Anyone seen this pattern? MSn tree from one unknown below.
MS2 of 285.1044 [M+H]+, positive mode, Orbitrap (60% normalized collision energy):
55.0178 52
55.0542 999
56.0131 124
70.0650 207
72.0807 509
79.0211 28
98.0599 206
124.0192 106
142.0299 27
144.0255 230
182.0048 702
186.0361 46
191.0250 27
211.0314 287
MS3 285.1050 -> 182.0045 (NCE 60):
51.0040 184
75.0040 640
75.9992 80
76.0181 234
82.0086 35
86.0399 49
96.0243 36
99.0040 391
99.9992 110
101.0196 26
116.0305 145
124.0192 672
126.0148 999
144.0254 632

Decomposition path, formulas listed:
C13H15F2N2O3+ -(C5H13NO)-> C8H2F2NO2+
Formula	C13H14F2N2O3
Smiles	COC(=O)c1c(F)ccc(NC(=O)N2CCCC2)c1F
